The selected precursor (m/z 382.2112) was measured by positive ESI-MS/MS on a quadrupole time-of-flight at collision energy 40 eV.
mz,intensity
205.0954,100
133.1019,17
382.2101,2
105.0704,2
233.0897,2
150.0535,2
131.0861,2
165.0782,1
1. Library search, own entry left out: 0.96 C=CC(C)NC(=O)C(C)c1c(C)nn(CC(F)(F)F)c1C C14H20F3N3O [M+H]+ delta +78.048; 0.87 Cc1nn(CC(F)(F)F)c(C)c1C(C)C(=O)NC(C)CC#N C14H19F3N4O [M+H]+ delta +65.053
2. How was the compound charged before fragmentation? [M+H]+
3. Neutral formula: C20H26F3N3O
4. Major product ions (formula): 205.0954 C9H12F3N2+
5. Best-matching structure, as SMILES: Cc1cc(C)cc(CCNC(=O)C(C)c2c(C)nn(CC(F)(F)F)c2C)c1
6. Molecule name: 2-[3,5-dimethyl-1-(2,2,2-trifluoroethyl)-1H-pyrazol-4-yl]-N-[2-(3,5-dimethylphenyl)ethyl]propanamide
